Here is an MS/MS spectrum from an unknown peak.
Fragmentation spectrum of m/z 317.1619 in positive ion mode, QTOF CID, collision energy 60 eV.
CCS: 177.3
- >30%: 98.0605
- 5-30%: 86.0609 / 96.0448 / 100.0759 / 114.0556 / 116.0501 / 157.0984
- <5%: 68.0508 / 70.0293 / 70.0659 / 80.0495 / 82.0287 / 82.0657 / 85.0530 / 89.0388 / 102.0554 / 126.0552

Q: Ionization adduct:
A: [M+H]+
Q: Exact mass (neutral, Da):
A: 316.1535
Q: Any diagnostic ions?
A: 100.0759 = methylene-morpholinium
Q: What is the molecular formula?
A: C16H20N4O3
Q: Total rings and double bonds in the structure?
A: 9
Q: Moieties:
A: amide; tertiary amine; nitrile; benzene ring; morpholine
Q: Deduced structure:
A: CNC(=O)C1CN(CC(=O)NCc2cccc(C#N)c2)CCO1
